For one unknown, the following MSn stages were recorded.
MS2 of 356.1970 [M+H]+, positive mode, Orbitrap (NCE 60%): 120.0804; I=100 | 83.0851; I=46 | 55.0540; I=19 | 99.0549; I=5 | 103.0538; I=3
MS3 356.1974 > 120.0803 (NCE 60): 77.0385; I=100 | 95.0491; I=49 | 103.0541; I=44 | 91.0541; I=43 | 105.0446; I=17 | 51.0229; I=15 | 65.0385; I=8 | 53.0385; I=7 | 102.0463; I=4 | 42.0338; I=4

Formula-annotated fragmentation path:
C20H26N3O3+ -(C12H16N2O3)-> C8H10N+
formula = C20H25N3O3
smiles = Cc1cc(NC(=O)C(Cc2ccccc2)NC(=O)C2CCCCC2)no1
